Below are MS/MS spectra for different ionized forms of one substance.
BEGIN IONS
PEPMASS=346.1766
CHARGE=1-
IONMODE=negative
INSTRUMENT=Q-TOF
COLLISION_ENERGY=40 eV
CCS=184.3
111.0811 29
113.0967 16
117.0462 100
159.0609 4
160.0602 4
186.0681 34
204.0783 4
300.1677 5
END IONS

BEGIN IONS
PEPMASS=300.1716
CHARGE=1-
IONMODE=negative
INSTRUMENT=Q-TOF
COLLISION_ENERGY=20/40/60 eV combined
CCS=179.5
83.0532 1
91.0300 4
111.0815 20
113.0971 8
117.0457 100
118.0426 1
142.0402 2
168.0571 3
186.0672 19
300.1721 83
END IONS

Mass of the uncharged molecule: 301.1784 from 346.1766 as [M+HCOO]-, 301.1789 from 300.1716 as [M-H]-.
Q: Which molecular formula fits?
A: C17H23N3O2
Q: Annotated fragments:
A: from the [M-H]- precursor, 186.0672 C10H8N3O-; 117.0457 C7H5N2-; 113.0971 C7H13O-; 111.0815 C7H11O-
Q: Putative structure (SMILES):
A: O=C(NCCOC1CCCCCC1)c1ccc2nccn2c1
